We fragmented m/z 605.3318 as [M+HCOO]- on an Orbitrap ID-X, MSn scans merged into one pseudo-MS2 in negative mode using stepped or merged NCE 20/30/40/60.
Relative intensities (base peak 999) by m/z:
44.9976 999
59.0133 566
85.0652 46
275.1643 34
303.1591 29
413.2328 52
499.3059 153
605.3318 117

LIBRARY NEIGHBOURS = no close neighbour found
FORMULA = C32H48O8
CLASS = Lipids and lipid-like molecules > Steroids and steroid derivatives
SMILES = C12CC=C3C(CC(O)C(O)C3(C)C)C1(C)C(=O)CC1(C)C(C(C)(O)C(=O)C=CC(C)(C)OC(C)=O)C(O)CC21C
NAME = CUCURBITACIN Q1
MAIN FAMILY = Elaeocarpaceae
